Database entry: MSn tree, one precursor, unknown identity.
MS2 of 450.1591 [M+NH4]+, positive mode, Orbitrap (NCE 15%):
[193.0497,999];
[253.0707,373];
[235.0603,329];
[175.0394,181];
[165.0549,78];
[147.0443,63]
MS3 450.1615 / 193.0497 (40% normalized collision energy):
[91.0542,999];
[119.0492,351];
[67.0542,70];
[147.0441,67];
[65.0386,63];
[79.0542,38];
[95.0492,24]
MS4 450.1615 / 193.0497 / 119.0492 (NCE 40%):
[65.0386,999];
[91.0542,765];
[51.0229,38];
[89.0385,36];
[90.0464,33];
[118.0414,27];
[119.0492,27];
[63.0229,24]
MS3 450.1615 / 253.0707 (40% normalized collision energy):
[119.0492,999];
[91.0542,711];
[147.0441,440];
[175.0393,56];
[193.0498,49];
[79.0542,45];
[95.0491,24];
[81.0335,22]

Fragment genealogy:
C18H28NO12+, minus C8H19NO8 gives C10H9O4+, minus C2H2O3 gives C8H7O+
C18H28NO12+, minus C6H15NO6 gives C12H13O6+
formula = C18H24O12
smiles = CC(=O)OCC1=CC(O)C2C(C(=O)O)=COC(OC3OC(CO)C(O)C(O)C3O)C12
name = Asperulosidic acid
